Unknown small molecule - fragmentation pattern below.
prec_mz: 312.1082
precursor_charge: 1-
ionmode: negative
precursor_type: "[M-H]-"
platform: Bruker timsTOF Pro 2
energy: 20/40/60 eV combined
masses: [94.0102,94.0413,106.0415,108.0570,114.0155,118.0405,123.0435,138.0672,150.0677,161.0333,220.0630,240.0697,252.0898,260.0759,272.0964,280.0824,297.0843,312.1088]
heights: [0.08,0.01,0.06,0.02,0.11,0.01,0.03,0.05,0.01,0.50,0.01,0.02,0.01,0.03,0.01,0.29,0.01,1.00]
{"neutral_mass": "313.1150", "precursor_ion": "C13H13F3N5O-", "fragments": "280.0824 C12H9F3N5-, 161.0333 C6H4F3N2-, 138.0672 C6H8N3O-, 106.0415 C5H4N3-", "neutral_losses": "CH4O (methanol) to 280.0824", "formula": "C13H14F3N5O", "rdbe": "8", "groups": "methoxy; pyridine; pyrrolidine; trifluoromethyl", "smiles": "COC1CC(c2ncn[nH]2)N(c2ccc(C(F)(F)F)cn2)C1", "name": "2-[(2S,4R)-4-methoxy-2-(1H-1,2,4-triazol-5-yl)pyrrolidin-1-yl]-5-(trifluoromethyl)pyridine"}
